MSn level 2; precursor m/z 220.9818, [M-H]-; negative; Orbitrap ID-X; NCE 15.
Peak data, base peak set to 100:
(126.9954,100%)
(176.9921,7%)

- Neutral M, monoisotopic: 221.9895
- So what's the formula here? C8H5ClF2O3
- Which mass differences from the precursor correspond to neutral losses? CO2 (carbon dioxide) to 176.9921
- Output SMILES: c1cc(OC(F)F)c(C(=O)O)cc1Cl
- Which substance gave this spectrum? 5-chloro-2-(difluoromethoxy)benzoic acid
